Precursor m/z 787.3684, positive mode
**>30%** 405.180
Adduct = [2M+Na]+
Formula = C22H26N2O4
Precursor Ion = C44H52N4NaO8+
Fragments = 405.180 C22H26N2NaO4+
Rdbe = 11
Instrument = Bruker timsTOF Pro 2
Collision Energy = stepped 20/40/60 eV
Ccs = 275.0
